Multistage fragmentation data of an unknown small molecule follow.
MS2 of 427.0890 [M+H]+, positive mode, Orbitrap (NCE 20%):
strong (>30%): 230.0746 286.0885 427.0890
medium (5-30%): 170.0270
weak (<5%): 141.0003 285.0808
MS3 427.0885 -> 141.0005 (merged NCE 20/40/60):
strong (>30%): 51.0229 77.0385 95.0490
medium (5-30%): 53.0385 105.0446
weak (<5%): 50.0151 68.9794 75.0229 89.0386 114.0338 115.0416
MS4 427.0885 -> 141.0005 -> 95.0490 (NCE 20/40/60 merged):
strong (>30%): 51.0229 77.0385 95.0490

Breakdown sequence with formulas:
C20H19N4O3S2+ -(C14H14N4OS)-> C6H5O2S+
Determine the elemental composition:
C20H18N4O3S2
Output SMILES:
CCc1nc(-c2cccc(-c3noc(CNS(=O)(=O)c4ccccc4)n3)c2)cs1
Identify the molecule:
N-({3-[3-(2-ETHYL-1,3-THIAZOL-4-YL)PHENYL]-1,2,4-OXADIAZOL-5-YL}METHYL)BENZENESULFONAMIDE
